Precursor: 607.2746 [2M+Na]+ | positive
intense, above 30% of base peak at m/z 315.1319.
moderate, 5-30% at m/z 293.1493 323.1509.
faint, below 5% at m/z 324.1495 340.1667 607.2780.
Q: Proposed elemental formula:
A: C15H20N2O4
Q: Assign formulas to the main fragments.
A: 315.1319 C15H20N2NaO4+
Q: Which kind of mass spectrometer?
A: Bruker timsTOF Pro 2
Q: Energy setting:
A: 20 eV
Q: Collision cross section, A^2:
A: 235.5
